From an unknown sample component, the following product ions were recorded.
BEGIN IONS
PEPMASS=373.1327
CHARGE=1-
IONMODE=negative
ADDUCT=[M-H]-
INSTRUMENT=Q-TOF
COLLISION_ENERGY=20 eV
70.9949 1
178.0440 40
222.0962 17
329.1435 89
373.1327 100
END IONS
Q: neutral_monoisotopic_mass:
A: 374.1413
Q: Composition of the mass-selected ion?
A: C18H21N4O3S-
Q: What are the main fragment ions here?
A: 329.1435 C17H21N4OS-, 178.0440 C8H8N3S-
Q: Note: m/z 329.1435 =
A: C17H21N4OS-
Q: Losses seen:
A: CO2 (carbon dioxide) to 329.1435
Q: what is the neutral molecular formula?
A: C18H22N4O3S
Q: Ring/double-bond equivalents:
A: 10
Q: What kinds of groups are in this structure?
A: carboxylic acid; amide; pyrrolidine; pyrazole; thiazole
Q: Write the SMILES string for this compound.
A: Cc1nc(-c2cnn(C)c2)sc1C(=O)N1C(C(=O)O)CC2CCCCC21
